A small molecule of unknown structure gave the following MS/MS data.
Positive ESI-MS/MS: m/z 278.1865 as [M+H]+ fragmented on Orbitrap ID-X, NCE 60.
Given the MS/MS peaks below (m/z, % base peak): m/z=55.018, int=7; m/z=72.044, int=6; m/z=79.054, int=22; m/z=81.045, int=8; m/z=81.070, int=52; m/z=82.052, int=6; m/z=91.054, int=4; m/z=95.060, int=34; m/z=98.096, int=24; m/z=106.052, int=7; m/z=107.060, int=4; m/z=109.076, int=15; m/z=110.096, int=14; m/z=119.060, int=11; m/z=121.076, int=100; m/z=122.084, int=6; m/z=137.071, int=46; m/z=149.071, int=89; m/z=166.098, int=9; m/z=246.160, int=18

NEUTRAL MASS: 277.1790
PRECURSOR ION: C15H24N3O2+
FRAGMENTS: 149.071 C8H9N2O+; 137.071 C7H9N2O+; 121.076 C7H9N2+; 95.060 C5H7N2+; 81.070 C6H9+
FORMULA: C15H23N3O2
RDBE: 6
GROUPS: amide; methoxy; imidazole
SMILES: C1(C(=O)NCC2(OC)CCCC2)CCc2nccn2C1
